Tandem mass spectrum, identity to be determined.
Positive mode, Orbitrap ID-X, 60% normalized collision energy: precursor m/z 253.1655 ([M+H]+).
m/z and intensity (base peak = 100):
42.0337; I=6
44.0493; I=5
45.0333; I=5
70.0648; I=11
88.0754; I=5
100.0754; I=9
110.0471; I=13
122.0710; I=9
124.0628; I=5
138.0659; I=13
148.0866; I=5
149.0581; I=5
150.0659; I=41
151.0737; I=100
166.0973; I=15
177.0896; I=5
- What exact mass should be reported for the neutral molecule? 252.1586
- Which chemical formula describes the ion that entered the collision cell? C12H21N4O2+
- Identify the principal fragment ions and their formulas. 166.0973 C8H12N3O+, 151.0737 C7H9N3O+, 150.0659 C7H8N3O+, 138.0659 C6H8N3O+, 110.0471 C5H6N2O+
- Propose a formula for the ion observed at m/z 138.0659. C6H8N3O+
- Identify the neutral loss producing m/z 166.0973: C4H9NO
- Best-fit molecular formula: C12H20N4O2
- Unsaturation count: 5
- Which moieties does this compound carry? alcohol; methoxy; tertiary amine; aniline nitrogen; piperazine; pyrimidine
- Annotation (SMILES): C(CO)N1CCN(c2ncnc(C)c2OC)CC1
